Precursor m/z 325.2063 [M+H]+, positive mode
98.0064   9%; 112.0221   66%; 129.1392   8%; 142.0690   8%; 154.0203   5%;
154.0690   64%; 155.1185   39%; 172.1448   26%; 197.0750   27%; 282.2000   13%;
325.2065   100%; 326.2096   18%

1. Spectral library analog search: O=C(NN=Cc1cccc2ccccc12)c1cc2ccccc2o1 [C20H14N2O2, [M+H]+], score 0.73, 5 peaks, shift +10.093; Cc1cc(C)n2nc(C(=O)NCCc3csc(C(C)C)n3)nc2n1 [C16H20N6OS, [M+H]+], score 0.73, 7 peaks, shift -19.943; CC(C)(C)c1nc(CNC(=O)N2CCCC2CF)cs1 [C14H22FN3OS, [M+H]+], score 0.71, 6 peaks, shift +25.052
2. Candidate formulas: C16H28N4OS (+2.0 ppm), C14H33N2O2PS (-3.1 ppm), C9H25FN10S (+6.7 ppm); 21 CHNOPSFCl formulas within 10 ppm
3. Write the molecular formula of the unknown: C16H28N4OS
4. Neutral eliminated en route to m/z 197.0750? C7H16N2
5. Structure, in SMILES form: CC(C)Cc1ncc(CNC(=O)N2CCC(CN(C)C)C2)s1
6. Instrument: Bruker timsTOF Pro 2
7. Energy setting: stepped 20/40/60 eV
8. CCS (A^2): 175.9
